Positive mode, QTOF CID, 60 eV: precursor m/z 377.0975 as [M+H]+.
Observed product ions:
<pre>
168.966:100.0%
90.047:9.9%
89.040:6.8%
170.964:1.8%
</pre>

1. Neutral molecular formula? C17H21BrN4O
2. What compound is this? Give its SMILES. Cc1c(C(=O)N2CCNCC2)c(C)nn1Cc1cccc(Br)c1
3. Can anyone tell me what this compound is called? 1-{1-[(3-bromophenyl)methyl]-3,5-dimethyl-1H-pyrazole-4-carbonyl}piperazine
